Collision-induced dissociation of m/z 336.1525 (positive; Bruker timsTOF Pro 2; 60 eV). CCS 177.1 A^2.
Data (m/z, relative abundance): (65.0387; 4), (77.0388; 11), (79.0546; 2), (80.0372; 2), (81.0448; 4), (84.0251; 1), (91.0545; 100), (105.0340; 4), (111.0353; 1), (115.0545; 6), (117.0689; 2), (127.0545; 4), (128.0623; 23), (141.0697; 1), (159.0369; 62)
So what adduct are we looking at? [M+H]+. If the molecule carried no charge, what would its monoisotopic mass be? 335.1445. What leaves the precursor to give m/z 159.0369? C11H15NO. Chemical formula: C17H19F2N3O2. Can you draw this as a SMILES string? Cn1nc(C(=O)NC2CC(CO)(c3ccccc3)C2)cc1C(F)F. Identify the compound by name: 5-(difluoromethyl)-1-methyl-N-[(1r,3r)-3-(hydroxymethyl)-3-phenylcyclobutyl]-1H-pyrazole-3-carboxamide.
